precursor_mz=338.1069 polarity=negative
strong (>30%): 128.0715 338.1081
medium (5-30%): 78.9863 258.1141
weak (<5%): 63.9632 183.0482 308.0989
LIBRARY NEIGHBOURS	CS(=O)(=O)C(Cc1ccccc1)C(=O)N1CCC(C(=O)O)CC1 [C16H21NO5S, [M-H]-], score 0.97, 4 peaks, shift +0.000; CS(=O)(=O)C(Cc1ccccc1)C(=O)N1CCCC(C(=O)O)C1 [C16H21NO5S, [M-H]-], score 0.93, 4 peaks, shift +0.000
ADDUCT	[M-H]-
FORMULA	C16H21NO5S
FRAGMENTS	258.1141 C15H16NO3-; 128.0715 C6H10NO2-; 78.9863 CH3O2S-; 63.9632 O2S-
GROUPS	carboxylic acid, amide, sulfone, benzene ring, pyrrolidine
SMILES	CC1(C(=O)O)CCN(C(=O)C(Cc2ccccc2)S(C)(=O)=O)C1
INSTRUMENT	Bruker timsTOF Pro 2
COLLISION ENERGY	20/40/60 eV combined
CCS	177.5
